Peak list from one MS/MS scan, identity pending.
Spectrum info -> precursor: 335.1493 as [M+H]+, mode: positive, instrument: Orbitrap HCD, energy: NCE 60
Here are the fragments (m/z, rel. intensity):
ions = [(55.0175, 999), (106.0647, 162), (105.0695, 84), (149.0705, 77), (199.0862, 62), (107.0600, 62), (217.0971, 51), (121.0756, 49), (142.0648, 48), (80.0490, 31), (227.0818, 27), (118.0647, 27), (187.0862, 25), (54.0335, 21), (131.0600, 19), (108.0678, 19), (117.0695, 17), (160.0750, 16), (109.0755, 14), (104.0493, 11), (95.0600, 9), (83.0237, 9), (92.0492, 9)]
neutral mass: 334.1430
precursor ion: C19H19N4O2+
fragments: 199.0862 C12H11N2O+; 149.0705 C8H9N2O+; 121.0756 C7H9N2+; 107.0600 C6H7N2+; 55.0175 C3H3O+
formula: C19H18N4O2
rdbe: 13
groups: amide, benzene ring, pyridine, pyrimidine
smiles: Cc1ccc(-c2cc(=O)n(CC(=O)NCc3ccncc3)cn2)cc1
